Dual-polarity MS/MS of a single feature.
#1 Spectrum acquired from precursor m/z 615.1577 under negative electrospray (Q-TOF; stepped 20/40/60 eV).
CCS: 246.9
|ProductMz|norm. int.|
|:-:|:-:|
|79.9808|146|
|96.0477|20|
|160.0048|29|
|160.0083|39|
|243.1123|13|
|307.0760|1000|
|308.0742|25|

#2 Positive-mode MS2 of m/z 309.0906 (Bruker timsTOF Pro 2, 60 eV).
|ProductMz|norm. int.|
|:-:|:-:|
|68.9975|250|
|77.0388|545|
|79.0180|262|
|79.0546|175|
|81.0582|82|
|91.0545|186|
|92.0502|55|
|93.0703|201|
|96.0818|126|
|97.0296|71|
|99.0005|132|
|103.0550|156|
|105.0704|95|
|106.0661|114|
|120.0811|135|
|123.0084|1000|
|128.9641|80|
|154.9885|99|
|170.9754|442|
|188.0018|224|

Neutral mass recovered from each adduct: 308.0825 from 615.1577 as [2M-H]-, 308.0833 from 309.0906 as [M+H]+.
1. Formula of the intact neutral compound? C14H16N2O4S
2. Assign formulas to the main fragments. from the [M+H]+ precursor, 188.0018 C6H6NO4S+, 170.9754 C6H3O4S+, 93.0703 C7H9+, 79.0180 C5H3O+, 77.0388 C6H5+
3. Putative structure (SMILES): CCc1ccc(NC(=O)c2cc(S(N)(=O)=O)c(C)o2)cc1
